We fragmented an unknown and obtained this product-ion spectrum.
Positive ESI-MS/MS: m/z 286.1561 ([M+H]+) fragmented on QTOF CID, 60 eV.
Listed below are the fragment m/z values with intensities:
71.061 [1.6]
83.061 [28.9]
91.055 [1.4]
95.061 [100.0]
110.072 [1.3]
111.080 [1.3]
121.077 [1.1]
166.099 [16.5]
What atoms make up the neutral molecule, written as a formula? C16H19N3O2. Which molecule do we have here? 6-methyl-N-[(1-methyl-1H-imidazol-5-yl)methyl]-3,4-dihydro-2H-1-benzopyran-2-carboxamide. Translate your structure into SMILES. Cc1ccc2c(c1)CCC(C(=O)NCc1cncn1C)O2.
